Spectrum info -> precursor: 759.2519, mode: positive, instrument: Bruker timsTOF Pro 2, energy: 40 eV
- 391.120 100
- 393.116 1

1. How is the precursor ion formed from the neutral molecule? [2M+Na]+
2. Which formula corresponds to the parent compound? C19H20N4O2S
3. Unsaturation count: 12
